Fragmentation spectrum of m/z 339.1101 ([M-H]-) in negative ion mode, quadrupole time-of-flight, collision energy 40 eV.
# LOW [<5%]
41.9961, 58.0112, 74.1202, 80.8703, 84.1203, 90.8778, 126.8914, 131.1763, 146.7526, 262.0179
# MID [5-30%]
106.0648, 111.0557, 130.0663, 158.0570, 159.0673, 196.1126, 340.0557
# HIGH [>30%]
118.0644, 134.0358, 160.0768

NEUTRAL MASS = 340.1172
PRECURSOR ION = C17H15N4O4-
FRAGMENTS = 160.0768 C10H10NO-; 159.0673 C8H7N4-; 134.0358 C6H4N3O-; 130.0663 C9H8N-; 118.0644 C8H8N-; 106.0648 C7H8N-
FORMULA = C17H16N4O4
RDBE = 12
GROUPS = carboxylic acid, amide, benzene ring, pyridine
SMILES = C(=O)(CCn1nc2ccccn2c1=O)Nc1cccc(CC(=O)O)c1
